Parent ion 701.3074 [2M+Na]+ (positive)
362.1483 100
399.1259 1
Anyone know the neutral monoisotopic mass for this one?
339.1583
What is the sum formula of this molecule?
C19H21N3O3
What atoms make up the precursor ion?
C38H42N6NaO6+
Annotated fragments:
362.1483 C19H21N3NaO3+
Instrument:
Bruker timsTOF Pro 2
CE:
60 eV
CCS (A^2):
257.7
